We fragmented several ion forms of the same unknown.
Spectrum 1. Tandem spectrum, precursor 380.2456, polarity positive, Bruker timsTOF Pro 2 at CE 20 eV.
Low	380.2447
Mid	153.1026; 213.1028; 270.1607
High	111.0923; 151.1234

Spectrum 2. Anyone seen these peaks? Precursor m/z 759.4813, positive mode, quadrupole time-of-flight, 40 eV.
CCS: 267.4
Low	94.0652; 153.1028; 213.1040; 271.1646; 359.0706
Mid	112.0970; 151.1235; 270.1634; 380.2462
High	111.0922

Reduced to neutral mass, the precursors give 379.2383 from 380.2456 as [M+H]+; 379.2370 from 759.4813 as [2M+H]+.
{"formula": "C22H29N5O", "fragments": "from the [M+H]+ precursor, 270.1607 C16H20N3O+, 213.1028 C13H13N2O+, 153.1026 C8H13N2O+, 151.1234 C9H15N2+, 111.0923 C6H11N2+", "smiles": "CCC(NC(=O)N1CCCn2c(cc3ccccc32)C1)c1c(C)nn(C)c1C"}
